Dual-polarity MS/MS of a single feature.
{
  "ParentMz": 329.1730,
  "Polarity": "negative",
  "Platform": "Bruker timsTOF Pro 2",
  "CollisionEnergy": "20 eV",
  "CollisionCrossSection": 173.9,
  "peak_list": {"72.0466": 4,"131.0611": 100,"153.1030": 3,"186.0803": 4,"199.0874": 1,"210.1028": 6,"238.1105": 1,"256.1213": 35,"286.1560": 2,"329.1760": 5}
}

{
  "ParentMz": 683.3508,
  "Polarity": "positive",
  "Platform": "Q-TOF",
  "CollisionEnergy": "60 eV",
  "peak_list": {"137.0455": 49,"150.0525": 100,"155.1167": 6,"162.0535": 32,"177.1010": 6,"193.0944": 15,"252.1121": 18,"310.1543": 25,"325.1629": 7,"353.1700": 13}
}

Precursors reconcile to 330.1803 from 329.1730 as [M-H]-, 330.1808 from 683.3508 as [2M+Na]+.
- Provide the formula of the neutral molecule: C16H22N6O2
- Annotated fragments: from the [M-H]- precursor, 256.1213 C13H14N5O-, 186.0803 C9H8N5-, 72.0466 C3H6NO-
- Inferred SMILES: CNC(=O)CC1(O)CCCN(c2nnnn2-c2ccc(C)cc2)C1
